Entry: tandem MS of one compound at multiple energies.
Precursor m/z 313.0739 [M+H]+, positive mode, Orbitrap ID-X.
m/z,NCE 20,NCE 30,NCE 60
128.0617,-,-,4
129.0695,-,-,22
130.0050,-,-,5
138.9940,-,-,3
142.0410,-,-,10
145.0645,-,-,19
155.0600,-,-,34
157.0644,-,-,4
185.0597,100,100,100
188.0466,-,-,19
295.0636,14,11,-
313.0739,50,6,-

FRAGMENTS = 295.0636 C17H12ClN2O+, 185.0597 C12H9O2+, 145.0645 C10H9O+, 129.0695 C10H9+
FORMULA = C17H13ClN2O2
SMILES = COc1cc2ccccc2cc1C(=O)Nc1ccc(Cl)cn1
